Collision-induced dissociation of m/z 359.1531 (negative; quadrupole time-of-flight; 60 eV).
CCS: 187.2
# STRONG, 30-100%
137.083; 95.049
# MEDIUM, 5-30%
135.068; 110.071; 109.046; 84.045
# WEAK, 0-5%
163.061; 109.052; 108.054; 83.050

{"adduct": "[M-H]-", "formula": "C18H21FN4O3", "smiles": "Cc1nnc2n1CC(C(=O)O)N(C(=O)CC(C)Cc1cccc(F)c1)C2"}
